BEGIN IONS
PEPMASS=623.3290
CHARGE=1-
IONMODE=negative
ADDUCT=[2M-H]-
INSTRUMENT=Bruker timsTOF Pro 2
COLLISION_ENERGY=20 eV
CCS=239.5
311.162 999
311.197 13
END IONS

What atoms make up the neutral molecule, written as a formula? C15H24N2O5
